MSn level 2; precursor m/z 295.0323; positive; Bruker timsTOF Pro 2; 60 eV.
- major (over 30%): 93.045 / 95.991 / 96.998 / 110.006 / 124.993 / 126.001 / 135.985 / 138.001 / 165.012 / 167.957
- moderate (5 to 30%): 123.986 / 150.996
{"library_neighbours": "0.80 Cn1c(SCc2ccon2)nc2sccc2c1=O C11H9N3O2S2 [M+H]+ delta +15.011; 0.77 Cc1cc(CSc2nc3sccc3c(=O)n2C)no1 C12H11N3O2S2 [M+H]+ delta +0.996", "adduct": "[M+H]+", "formula": "C11H10N4O2S2", "fragments": "167.957 C6H2NOS2+, 165.012 C7H5N2OS+, 150.996 C6H3N2OS+, 135.985 C6H2NOS+", "smiles": "n1oc(C)nc1CSc1nc2sccc2c(=O)n1C"}
